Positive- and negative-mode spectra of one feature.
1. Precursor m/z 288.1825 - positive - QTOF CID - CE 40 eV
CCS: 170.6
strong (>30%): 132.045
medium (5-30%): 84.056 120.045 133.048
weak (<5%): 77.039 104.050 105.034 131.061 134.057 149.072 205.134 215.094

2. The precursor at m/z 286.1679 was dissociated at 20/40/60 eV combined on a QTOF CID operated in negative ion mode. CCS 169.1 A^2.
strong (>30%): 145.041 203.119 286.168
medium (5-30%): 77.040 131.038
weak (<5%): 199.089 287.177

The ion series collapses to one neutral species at 287.1752 from 288.1825 as [M+H]+; 287.1752 from 286.1679 as [M-H]-.
Q: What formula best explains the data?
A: C15H21N5O
Q: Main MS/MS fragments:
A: from the [M+H]+ precursor, 132.045 C8H6NO+; 131.061 C8H7N2+; 120.045 C7H6NO+; 84.056 C3H6N3+; 77.039 C6H5+
Q: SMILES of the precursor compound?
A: CCC(C)NC(=O)c1ccccc1NCc1nncn1C
